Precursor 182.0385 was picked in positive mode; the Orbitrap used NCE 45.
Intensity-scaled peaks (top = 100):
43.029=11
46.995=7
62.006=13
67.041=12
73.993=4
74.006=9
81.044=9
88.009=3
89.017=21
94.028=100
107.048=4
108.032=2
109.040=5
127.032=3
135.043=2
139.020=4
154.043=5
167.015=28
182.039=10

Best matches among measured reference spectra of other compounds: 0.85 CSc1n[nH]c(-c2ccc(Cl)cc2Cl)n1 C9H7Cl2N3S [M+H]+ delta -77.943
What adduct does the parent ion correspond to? [M+H]+
Neutral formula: C7H7N3OS
Structure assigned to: 5-(furan-2-yl)-3-methylsulfanyl-1H-1,2,4-triazole
Best-matching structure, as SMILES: CSc1n[nH]c(-c2ccco2)n1
